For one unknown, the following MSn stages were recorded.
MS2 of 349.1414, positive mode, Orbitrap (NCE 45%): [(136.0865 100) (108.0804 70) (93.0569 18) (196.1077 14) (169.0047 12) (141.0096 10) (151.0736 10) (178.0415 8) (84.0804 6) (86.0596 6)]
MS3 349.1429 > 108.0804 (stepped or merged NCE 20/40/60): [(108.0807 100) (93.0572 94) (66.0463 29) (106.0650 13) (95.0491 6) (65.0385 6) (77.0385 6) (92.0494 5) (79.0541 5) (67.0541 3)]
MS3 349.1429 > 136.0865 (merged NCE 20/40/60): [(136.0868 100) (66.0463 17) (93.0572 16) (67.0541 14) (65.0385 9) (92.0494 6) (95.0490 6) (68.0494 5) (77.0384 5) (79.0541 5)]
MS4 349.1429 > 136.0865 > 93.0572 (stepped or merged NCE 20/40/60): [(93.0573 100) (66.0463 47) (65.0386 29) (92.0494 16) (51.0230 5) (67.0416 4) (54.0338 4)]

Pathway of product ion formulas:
C17H22ClN4O2+ -(C10H12ClNO2)-> C7H10N3+ -(CH3N2)-> C6H7N+
{"adduct": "[M+H]+", "formula": "C17H21ClN4O2", "smiles": "CCOc1c(Cl)cccc1CC(=O)NC1CCc2nnn(C)c2C1"}
